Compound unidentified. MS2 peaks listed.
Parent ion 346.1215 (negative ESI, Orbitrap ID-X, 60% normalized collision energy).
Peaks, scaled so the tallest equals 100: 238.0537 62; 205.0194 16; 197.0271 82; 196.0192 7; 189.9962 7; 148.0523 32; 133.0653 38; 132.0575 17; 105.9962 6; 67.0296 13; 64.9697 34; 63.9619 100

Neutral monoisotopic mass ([M-H]-): 346.1215 + 1.0073 = 347.1288 Da
Neutral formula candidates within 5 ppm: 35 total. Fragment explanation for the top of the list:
C10H18FN9O2S -0.1 ppm, 63%
C9H22FN5O6S +3.7 ppm, 65%
C17H21N3O3S -4.6 ppm, 100%
Scoring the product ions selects C17H21N3O3S (mass error -4.6 ppm, RDBE 9).
Main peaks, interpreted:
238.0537 C11H12NO3S-, loss of C6H8N2
197.0271 C9H9O3S-, loss of C8H11N3
133.0653 C9H9O-, loss of C8H11N3O2S
64.9697 HO2S-, loss of C17H19N3O
63.9619 O2S-, loss of C17H20N3O
These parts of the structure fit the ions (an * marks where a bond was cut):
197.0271 *S(=O)(=O)c1ccc2c(c1)CC(C)O2
133.0653 *c1ccc2c(c1)CC(C)O2
Our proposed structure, CC1Cc2cc(S(=O)(=O)NC3CC(Cn4cccn4)C3)ccc2O1, matches the formula C17H21N3O3S.
Because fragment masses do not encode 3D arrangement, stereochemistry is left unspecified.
